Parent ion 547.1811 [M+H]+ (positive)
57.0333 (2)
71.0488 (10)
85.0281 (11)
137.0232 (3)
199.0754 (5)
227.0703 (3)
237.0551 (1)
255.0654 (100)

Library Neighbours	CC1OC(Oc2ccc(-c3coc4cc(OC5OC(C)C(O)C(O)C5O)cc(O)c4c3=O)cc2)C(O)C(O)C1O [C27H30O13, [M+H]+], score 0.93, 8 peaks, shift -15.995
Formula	C27H30O12
Fragments	255.0654 C15H11O4+, 85.0281 C4H5O2+, 71.0488 C4H7O+
Smiles	CC1OC(Oc2ccc(-c3coc4cc(OC5OC(C)C(O)C(O)C5O)ccc4c3=O)cc2)C(O)C(O)C1O
Main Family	Streptomycetaceae
Instrument	Orbitrap ID-X
Collision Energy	60% (normalized)
